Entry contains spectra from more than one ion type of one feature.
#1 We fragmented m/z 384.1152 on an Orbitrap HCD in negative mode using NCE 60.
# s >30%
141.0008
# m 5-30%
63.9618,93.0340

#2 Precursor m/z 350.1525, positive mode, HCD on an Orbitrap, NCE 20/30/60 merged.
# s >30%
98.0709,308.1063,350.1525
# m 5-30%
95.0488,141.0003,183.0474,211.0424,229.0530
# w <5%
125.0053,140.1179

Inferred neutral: 349.1458 from 384.1152 as [M+Cl]-, 349.1452 from 350.1525 as [M+H]+
{"formula": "C17H23N3O3S", "fragments": "from the [M+H]+ precursor, 308.1063 C14H18N3O3S+, 211.0424 C10H11O3S+, 183.0474 C9H11O2S+, 141.0003 C6H5O2S+, 98.0709 C4H8N3+", "smiles": "Cc1cc(NC(=O)CCCS(=O)(=O)c2ccccc2)n(C(C)C)n1"}
